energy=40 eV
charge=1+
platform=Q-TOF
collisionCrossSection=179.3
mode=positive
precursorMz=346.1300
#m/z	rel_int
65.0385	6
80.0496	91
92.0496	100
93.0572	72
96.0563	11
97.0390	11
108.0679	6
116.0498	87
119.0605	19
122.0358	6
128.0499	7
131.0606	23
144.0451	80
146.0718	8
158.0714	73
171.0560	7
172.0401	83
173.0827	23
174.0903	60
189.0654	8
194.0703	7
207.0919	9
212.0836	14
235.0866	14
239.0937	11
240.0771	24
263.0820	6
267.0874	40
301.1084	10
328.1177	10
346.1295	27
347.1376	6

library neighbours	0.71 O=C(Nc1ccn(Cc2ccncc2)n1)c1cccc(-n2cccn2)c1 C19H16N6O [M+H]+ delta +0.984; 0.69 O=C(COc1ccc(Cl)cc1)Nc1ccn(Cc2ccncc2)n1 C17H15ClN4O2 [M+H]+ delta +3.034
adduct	[M+H]+
formula	C19H15N5O2
fragments	116.0498 C8H6N+; 92.0496 C6H6N+; 80.0496 C5H6N+
smiles	O=C(Nc1cnn(Cc2ccncc2)c1)c1cc(O)nc2ccccc12
